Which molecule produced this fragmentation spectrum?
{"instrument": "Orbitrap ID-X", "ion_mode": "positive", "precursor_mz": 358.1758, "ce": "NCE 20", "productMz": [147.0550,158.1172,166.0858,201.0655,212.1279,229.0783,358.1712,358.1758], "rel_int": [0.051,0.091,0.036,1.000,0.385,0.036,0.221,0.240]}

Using [M+H]+, the arithmetic 358.1758 - 1.0073 gives 357.1685 Da for M.
27 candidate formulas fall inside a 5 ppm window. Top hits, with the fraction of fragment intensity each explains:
C19H23N3O4 -0.9 ppm, 98%
C10H25FN7O4P -1.2 ppm, 92%
C10H22F3N9S +4.0 ppm, 89%
Assigned: C19H23N3O4; ppm error -0.9; rings + double bonds 10.
Product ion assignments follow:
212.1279 C11H18NO3+, loss of C8H6N2O
201.0655 C11H9N2O2+, loss of C8H15NO2
166.0858 C9H12NO2+, loss of C10H12N2O2
158.1172 C8H16NO2+, loss of C11H8N2O2
147.0550 C8H7N2O+, loss of C11H17NO3
Correct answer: CCOC(=O)C1CCCN(C(=O)CCn2cnc3ccccc3c2=O)C1 with formula C19H23N3O4
